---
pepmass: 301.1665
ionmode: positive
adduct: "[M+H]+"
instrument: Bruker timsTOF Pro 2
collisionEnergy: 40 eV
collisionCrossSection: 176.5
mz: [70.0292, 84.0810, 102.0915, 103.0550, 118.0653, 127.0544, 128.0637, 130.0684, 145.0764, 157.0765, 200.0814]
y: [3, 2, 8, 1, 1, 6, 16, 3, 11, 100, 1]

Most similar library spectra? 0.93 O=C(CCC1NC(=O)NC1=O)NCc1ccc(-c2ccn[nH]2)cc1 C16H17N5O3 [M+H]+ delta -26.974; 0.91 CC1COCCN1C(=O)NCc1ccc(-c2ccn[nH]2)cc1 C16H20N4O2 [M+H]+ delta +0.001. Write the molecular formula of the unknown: C16H20N4O2. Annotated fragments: 157.0765 C10H9N2+, 145.0764 C9H9N2+, 102.0915 C5H12NO+. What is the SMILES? C(NC(=O)N1CCOC(C)C1)c1ccc(-c2ccn[nH]2)cc1. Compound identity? 2-methyl-N-{[4-(1H-pyrazol-5-yl)phenyl]methyl}morpholine-4-carboxamide.
